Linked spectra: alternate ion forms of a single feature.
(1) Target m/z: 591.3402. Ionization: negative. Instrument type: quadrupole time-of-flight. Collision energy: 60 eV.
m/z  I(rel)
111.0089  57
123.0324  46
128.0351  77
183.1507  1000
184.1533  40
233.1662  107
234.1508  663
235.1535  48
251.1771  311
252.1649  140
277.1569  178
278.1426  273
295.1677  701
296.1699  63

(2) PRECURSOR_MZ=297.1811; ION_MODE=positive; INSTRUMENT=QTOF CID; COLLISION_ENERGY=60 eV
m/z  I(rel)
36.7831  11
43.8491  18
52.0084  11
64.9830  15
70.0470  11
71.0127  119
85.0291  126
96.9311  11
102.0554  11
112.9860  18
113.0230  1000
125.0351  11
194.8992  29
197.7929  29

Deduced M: 296.1737 from 591.3402 as [2M-H]-, 296.1738 from 297.1811 as [M+H]+.
Question: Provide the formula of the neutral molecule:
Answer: C15H24N2O4
Question: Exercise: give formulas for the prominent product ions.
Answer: from the [M+H]+ precursor, 113.0230 C5H5O3+; 85.0291 C4H5O2+; 71.0127 C3H3O2+
Question: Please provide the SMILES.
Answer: NC(=O)CN(CCC1CCCCC1)C(=O)C1CC1C(=O)O
